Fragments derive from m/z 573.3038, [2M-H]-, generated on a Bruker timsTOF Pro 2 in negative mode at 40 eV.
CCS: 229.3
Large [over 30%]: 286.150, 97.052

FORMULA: C12H19F2N5O
PRECURSOR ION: C24H37F4N10O2-
FRAGMENTS: 97.052 C3H5N4-
SMILES: Cn1nncc1NC(=O)NCCC1CCC(F)(F)CC1
